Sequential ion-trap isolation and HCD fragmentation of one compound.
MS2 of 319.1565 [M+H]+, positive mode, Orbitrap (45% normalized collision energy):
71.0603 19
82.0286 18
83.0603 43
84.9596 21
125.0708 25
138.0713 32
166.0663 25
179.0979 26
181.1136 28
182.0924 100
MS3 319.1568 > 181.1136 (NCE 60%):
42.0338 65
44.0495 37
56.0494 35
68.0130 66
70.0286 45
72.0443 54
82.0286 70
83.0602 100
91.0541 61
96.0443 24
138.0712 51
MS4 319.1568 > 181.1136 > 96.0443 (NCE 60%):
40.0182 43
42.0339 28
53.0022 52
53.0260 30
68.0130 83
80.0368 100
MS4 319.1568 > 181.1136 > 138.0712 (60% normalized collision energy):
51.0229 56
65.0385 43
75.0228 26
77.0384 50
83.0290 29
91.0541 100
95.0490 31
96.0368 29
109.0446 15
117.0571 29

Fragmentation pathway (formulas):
C16H20FN4O2+ -(C6H6N2O2)-> C10H14FN2+ -(C2H5N)-> C8H9FN+
{"formula": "C16H19FN4O2", "smiles": "Cn1c(N2CCN(c3ccccc3F)CC2)cc(=O)n(C)c1=O"}
